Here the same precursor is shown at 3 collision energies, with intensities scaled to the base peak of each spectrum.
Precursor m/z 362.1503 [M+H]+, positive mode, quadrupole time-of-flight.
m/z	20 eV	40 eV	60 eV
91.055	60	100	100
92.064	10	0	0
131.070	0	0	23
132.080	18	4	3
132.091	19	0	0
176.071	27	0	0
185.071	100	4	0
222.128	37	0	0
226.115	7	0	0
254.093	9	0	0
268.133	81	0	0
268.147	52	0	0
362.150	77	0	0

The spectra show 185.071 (C11H9N2O+) as the strongest signal at low energy, with 91.055 (C7H7+) taking its place at high energy.
FRAGMENTS	185.071 C11H9N2O+; 176.071 C10H10NO2+; 132.080 C9H10N+; 92.064 C7H8+; 91.055 C7H7+
FORMULA	C21H19N3O3
SMILES	O=C(O)C1Cc2ccccc2CN1C(=O)c1cnn(Cc2ccccc2)c1
